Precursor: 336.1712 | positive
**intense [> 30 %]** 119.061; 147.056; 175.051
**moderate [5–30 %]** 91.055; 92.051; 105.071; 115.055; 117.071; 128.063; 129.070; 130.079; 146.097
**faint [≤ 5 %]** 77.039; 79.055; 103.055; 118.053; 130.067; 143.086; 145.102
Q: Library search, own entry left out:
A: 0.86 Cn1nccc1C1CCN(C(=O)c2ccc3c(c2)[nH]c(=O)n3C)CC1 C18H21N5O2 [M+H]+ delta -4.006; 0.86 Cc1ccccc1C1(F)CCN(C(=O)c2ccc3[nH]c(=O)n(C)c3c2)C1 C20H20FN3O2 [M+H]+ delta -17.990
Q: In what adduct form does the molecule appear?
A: [M+H]+
Q: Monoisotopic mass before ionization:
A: 335.1634
Q: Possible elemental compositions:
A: C12H23ClFN7O (+0.8 ppm), C20H21N3O2 (+1.6 ppm), C18H20F3N3 (+8.9 ppm); 36 CHNOPSFCl formulas within 10 ppm
Q: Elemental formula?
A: C20H21N3O2
Q: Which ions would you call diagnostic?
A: 91.055 = benzyl/tropylium
Q: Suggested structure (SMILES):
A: CC1CN(C(=O)c2ccc3c(c2)[nH]c(=O)n3C)CCc2ccccc21
Q: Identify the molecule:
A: 1-methyl-5-(1-methyl-2,3,4,5-tetrahydro-1H-3-benzazepine-3-carbonyl)-2,3-dihydro-1H-1,3-benzodiazol-2-one
Q: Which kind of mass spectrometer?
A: Bruker timsTOF Pro 2
Q: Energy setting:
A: 60 eV
Q: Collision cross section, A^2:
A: 181.9
